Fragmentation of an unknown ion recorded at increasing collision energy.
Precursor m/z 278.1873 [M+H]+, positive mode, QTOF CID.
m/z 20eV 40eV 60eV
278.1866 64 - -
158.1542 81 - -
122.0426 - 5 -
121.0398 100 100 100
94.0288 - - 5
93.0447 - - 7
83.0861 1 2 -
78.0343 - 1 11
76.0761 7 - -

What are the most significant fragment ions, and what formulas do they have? 158.1542 C9H20NO+; 121.0398 C6H5N2O+; 78.0343 C5H4N+
Molecular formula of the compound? C15H23N3O2
What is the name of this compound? 3-(2-methoxyethyl)-3-(2-methylcyclopentyl)-1-(pyridin-3-yl)urea
Which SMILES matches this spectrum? COCCN(C(=O)Nc1cccnc1)C1CCCC1C
